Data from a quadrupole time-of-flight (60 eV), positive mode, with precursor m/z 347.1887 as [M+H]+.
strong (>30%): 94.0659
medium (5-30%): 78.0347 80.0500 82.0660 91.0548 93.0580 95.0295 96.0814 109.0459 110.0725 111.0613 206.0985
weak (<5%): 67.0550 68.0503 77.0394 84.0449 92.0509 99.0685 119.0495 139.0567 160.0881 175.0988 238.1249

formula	C18H23FN4O2
smiles	COC1CC(c2nc(C3CC3)n[nH]2)N(CCOc2ccc(F)cc2)C1
